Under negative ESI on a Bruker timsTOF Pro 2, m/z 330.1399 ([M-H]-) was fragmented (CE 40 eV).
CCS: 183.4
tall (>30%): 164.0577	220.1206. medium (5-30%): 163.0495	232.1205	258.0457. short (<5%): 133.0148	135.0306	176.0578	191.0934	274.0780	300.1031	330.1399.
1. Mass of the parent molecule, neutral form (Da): 331.1467
2. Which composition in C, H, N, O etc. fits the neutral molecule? C16H21N5OS
3. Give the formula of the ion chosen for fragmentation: C16H20N5OS-
4. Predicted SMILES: Cc1ccsc1CN(C)c1nc2c(cnn2C(C)(C)C)c(=O)[nH]1
